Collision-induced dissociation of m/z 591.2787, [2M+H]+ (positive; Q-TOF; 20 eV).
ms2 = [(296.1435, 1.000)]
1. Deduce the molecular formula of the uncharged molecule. C14H21N3O2S
